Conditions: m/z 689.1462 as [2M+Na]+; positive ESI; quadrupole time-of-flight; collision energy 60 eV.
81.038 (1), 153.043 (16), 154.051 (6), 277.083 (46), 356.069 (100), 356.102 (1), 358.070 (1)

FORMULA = C15H15N3O4S
FRAGMENTS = 153.043 C8H6N2Na+
SMILES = CS(=O)(=O)N(CC(=O)NCc1ccco1)c1cccc(C#N)c1
NAME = 2-[N-(3-cyanophenyl)methanesulfonamido]-N-[(furan-2-yl)methyl]acetamide
